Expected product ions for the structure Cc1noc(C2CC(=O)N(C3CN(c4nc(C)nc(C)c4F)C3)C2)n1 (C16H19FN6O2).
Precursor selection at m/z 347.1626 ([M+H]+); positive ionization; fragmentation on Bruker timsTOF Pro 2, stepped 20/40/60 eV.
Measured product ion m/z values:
strong (>30%): 154.078 [C7H9FN3+] 180.094 [C9H11FN3+] 347.164 [C16H20FN6O2+]
medium (5-30%): 113.052 [C5H6FN2+]
weak (<5%): 72.025 86.041 112.056 119.061 [C7H7N2+] 122.060 [C7H8NO+] 125.051 [C6H6FN2+] 160.088 329.153 [C16H18FN6O+]
